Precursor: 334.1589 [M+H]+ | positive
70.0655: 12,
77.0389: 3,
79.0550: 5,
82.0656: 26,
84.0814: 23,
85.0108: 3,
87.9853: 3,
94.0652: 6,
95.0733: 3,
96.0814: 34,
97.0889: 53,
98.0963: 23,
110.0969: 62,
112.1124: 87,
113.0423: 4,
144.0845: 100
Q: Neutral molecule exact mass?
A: 333.1511
Q: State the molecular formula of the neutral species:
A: C17H23N3O2S
Q: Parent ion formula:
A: C17H24N3O2S+
Q: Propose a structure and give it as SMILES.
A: Cc1ccc(OCc2nnc(SCC3CCCN(C)C3)o2)cc1
Q: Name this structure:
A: 1-methyl-3-[({5-[(4-methylphenoxy)methyl]-1,3,4-oxadiazol-2-yl}sulfanyl)methyl]piperidine
Q: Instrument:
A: Bruker timsTOF Pro 2
Q: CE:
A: 60 eV
Q: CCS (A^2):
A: 171.2
